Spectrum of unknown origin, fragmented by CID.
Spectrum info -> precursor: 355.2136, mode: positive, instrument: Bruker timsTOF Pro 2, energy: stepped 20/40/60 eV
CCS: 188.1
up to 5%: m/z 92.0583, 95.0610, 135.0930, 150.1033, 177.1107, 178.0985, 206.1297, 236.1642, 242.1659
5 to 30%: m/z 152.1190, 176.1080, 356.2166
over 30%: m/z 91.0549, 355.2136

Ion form [M+H]+; neutral M computed as 355.2136 - 1.0073 = 354.2063.
39 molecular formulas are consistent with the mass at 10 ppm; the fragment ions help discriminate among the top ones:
C17H27FN4O3 -1.1 ppm, 86%
C20H26N4O2 +2.1 ppm, 86%
C18H31N2O3P -2.6 ppm, 86%
C19H31ClN2O2 -3.1 ppm, 86%
C10H24F2N10O2 +3.2 ppm, 86%
Parsimony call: C20H26N4O2 (+2.1 ppm, RDBE 10) beats C17H27FN4O3, which covers the fragments equally but needs more heteroatom kinds.
Assign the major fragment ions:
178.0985 C9H12N3O+, loss of C11H15NO
176.1080 C11H14NO+, loss of C9H13N3O
152.1190 C8H14N3+, loss of C12H13NO2
150.1033 C8H12N3+, loss of C12H15NO2
91.0549 C7H7+, loss of C13H20N4O2; benzyl/tropylium
Which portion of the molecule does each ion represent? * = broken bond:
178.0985 *C(=O)N1CCC(c2c[nH]cn2)CC1
176.1080 *C1CN(Cc2ccccc2)CCO1
152.1190 *N1CCC(c2c[nH]cn2)CC1
150.1033 *N1CCC(c2c[nH]cn2)CC1
Structure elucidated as O=C(C1CN(Cc2ccccc2)CCO1)N1CCC(c2c[nH]cn2)CC1; its formula is C20H26N4O2.
